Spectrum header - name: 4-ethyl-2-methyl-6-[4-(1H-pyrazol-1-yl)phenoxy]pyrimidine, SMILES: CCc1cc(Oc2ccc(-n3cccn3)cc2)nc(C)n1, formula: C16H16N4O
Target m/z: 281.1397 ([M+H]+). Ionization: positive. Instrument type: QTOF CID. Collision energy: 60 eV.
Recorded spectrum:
116.050 <100>
89.039 <68>
142.053 <49> [C9H6N2+]
117.045 <39> [C7H5N2+]
143.060 <27> [C9H7N2+]
90.034 <15> [C6H4N+]
115.055 <8>
115.042 <8>
CCS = 172.6
